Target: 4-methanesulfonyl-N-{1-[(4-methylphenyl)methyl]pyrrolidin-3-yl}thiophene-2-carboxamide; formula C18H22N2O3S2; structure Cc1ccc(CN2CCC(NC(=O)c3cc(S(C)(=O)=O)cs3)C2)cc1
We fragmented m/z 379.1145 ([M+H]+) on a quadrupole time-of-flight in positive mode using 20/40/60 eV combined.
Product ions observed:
     ProductMz    rel_int [%]          label
       77.0394              7          C6H5+
       79.0551              6          C6H7+
      103.0549              6          C8H7+
      105.0706            100          C8H9+
      275.0522              2
      379.1145             83  C18H23N2O3S2+
CCS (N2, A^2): 198.9
